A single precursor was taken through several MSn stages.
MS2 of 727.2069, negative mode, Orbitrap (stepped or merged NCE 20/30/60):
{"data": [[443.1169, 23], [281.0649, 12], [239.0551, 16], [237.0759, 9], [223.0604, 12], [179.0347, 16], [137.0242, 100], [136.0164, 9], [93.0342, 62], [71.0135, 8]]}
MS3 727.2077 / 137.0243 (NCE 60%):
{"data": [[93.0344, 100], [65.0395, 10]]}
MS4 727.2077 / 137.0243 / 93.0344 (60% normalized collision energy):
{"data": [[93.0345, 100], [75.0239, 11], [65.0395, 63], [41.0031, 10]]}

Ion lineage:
C32H39O19-, minus C25H34O16 gives C7H5O3-, minus CO2 gives C6H5O-
ADDUCT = [M+HCOO]-
FORMULA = C31H38O17
SMILES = COc1cc(C=CC(=O)OC2C(O)C(CO)OC2(CO)OC2OC(COC(=O)c3ccc(O)cc3)C(O)C(O)C2O)cc(OC)c1OC
NAME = Tenuifoliside A
MAIN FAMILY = Polygalaceae
